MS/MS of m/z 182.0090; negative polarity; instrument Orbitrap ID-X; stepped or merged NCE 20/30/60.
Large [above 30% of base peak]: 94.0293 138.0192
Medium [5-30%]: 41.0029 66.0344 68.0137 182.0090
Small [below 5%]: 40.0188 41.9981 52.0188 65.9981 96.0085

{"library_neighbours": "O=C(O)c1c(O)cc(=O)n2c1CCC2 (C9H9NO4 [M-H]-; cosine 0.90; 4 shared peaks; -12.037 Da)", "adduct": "[M-H]-", "neutral_mass": "183.0168", "formula": "C7H5NO5", "fragments": "138.0192 C6H4NO3-; 94.0293 C5H4NO-; 66.0344 C4H4N-", "class": "Pyridines and derivatives / Pyridinecarboxylic acids and derivatives", "name": "Chelidamic acid", "smiles": "O=C(O)c1cc(=O)cc(C(=O)O)[nH]1"}
